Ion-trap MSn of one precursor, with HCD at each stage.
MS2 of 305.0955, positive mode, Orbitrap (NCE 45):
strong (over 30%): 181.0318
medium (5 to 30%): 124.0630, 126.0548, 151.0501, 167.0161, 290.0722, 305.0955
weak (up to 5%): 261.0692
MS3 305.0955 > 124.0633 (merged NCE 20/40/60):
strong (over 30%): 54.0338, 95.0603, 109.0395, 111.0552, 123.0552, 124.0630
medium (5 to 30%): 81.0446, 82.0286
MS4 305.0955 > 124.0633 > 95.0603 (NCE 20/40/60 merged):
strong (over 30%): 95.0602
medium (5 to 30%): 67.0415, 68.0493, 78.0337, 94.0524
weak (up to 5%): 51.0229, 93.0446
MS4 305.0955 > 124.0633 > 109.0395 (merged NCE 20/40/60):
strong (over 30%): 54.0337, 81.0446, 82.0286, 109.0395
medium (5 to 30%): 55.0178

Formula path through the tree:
C15H17N2O3S+ -(C9H9O2S)-> C6H8N2O+ -(CHO)-> C5H7N2+
C15H17N2O3S+ -(C9H9O2S)-> C6H8N2O+ -(CH3)-> C5H5N2O+
What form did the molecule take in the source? [M+H]+. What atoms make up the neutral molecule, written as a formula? C15H16N2O3S. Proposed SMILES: COc1ccc(NC(=O)c2ccc(SC)cc2OC)cn1.
